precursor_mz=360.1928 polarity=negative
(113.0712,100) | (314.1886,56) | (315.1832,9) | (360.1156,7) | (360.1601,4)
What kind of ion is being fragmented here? [M+HCOO]-. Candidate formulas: C18H25N3O2 (-0.3 ppm), C13H28F3N3S (-3.2 ppm), C16H30NO3P (-5.5 ppm), C12H27F2N3O4 (-7.5 ppm); 18 CHNOPSFCl formulas within 10 ppm. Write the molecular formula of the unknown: C18H25N3O2. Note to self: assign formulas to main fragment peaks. 314.1886 C18H24N3O2-; 113.0712 C5H9N2O-. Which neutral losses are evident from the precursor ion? CH2O2 (formic acid from the adduct) to 314.1886. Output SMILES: CC(NC(=O)N1CCC(C(N)=O)C1)c1ccc2c(c1)CCCC2. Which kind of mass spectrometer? Bruker timsTOF Pro 2. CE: 20 eV. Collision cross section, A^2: 193.4.
